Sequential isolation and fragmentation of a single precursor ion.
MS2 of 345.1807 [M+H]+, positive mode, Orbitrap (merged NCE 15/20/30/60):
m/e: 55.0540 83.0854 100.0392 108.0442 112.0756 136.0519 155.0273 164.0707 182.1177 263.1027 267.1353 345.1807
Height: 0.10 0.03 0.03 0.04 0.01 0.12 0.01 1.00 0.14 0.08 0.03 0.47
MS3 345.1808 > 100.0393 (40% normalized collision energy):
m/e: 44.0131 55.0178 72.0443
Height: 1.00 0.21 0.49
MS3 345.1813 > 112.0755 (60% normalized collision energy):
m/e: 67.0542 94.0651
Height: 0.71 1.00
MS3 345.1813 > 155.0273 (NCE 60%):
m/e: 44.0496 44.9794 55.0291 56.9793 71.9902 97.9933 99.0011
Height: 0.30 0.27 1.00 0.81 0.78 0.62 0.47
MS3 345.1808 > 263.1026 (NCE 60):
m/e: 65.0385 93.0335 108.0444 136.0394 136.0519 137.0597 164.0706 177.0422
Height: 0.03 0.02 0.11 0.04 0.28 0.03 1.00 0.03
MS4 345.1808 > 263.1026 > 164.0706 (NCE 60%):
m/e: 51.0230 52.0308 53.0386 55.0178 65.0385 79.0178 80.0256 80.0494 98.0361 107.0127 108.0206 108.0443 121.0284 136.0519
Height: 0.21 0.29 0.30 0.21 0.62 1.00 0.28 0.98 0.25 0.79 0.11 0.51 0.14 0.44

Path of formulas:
C19H25N2O4+ -(C15H19NO2)-> C4H6NO2+
C19H25N2O4+ -(C13H15NO3)-> C6H10NO+
C19H25N2O4+ -(C6H10)-> C13H15N2O4+ -(C4H5NO2)-> C9H10NO2+
FORMULA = C19H24N2O4
SMILES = N(C(=O)C1CC(=O)N(c2ccc3c(c2)OCCO3)C1)C(C)C1CCC1
